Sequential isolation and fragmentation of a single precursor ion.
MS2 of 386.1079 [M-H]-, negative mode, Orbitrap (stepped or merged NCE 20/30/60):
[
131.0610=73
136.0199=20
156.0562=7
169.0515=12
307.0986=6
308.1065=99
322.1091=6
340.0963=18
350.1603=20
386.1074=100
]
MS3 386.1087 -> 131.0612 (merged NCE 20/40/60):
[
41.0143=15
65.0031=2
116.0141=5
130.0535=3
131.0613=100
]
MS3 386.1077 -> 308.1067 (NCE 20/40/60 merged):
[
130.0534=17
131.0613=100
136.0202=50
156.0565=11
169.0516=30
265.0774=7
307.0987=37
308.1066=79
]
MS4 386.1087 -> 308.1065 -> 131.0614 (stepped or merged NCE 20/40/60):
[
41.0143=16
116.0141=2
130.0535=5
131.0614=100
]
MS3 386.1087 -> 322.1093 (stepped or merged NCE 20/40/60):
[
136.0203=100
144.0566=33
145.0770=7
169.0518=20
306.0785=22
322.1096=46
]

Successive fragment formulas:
C18H17FN5O2S- -(CH4NOS)-> C17H13FN4O-
Question: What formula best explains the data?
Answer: C18H18FN5O2S
Question: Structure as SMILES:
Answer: COc1cc(F)ccc1-c1ncnc(Nc2cccc(CS(C)(=N)=O)c2)n1
Question: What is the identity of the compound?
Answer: Atuveciclib
